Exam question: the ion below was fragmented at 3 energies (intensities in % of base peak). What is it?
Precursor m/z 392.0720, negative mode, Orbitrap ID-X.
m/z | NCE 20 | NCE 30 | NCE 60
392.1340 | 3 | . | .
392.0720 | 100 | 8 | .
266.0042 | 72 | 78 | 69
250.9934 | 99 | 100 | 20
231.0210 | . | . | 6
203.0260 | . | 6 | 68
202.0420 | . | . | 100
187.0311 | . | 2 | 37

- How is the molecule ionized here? [M-H]-
- Major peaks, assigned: 266.0042 C12H9ClNO2S-, 250.9934 C12H8ClO2S-
- Formula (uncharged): C19H20ClNO4S
- Write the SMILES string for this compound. c1(S(=O)(=O)NC2(C(=O)O)CCCCC2)ccc(-c2ccc(Cl)cc2)cc1
